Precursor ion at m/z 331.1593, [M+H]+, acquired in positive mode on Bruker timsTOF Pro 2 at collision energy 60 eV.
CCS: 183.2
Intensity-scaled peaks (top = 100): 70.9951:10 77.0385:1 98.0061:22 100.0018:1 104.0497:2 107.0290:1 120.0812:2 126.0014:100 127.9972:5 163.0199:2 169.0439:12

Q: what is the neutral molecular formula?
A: C17H22N4OS
Q: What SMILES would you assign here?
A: Cc1ncsc1C(=O)NCCN1CCN(c2ccccc2)CC1
